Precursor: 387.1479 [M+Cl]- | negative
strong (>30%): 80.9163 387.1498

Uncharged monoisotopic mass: 352.1787. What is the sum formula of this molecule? C21H24N2O3. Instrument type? Orbitrap ID-X. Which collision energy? stepped or merged NCE 15/20/60.
